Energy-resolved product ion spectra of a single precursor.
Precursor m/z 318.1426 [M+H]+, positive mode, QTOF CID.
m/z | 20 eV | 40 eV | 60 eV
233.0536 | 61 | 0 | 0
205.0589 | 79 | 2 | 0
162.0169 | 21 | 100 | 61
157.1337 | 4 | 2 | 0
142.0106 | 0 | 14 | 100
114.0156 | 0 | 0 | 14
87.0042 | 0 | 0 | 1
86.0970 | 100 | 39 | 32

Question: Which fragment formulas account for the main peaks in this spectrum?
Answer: 233.0536 C9H8F3N2O2+; 205.0589 C8H8F3N2O+; 162.0169 C6H3F3NO+; 86.0970 C5H12N+
Question: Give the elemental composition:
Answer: C14H18F3N3O2
Question: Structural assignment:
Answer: FC(F)(F)c1cc(C(=O)NC(C)C(=O)N2CCCCC2)c[nH]1
